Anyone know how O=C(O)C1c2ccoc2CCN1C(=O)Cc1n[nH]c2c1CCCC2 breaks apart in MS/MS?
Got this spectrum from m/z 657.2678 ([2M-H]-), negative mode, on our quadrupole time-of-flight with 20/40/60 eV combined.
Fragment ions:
> 30 %: m/z 284.1415 [C16H18N3O2-], 328.1307 [C17H18N3O4-]
5–30 %: m/z 135.0930 [C8H11N2-], 161.0720 [C9H9N2O-]
≤ 5 %: m/z 107.0637, 166.0531
Collision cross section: 243.9
